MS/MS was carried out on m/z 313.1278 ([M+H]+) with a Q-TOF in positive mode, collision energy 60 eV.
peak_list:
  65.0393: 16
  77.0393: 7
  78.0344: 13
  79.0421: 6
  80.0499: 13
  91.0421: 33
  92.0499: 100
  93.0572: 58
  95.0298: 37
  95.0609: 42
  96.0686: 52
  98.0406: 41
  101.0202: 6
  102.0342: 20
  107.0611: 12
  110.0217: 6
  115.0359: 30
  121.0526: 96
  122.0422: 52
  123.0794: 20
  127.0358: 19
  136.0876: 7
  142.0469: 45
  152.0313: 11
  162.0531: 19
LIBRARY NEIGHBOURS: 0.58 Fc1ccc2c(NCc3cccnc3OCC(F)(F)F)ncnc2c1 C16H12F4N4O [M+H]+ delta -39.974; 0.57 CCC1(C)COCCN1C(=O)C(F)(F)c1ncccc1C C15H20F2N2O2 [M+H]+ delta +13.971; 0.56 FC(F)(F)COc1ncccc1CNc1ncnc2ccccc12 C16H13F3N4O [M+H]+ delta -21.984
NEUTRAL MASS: 312.1198
CANDIDATE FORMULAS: C14H15F3N4O (+2.3 ppm), C11H17ClN8O (-2.8 ppm), C15H24Cl2F2 (-5.7 ppm), C13H25FO3S2 (-7.7 ppm); 42 CHNOPSFCl formulas within 10 ppm
FORMULA: C14H15F3N4O
FRAGMENTS: 96.0686 C5H8N2+; 95.0609 C5H7N2+; 92.0499 C6H6N+
GROUPS: pyridine; pyrimidine; trifluoromethyl
SMILES: Cc1cc(C)nc(NCc2ccnc(OCC(F)(F)F)c2)n1
